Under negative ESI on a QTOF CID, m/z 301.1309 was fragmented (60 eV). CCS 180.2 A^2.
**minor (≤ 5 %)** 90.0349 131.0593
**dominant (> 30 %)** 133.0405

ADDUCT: [M-H]-
FORMULA: C15H18N4O3
FRAGMENTS: 133.0405 C7H5N2O-
SMILES: O=C(Nc1cccc(NC(=O)NC)c1)c1cc(C(C)C)no1
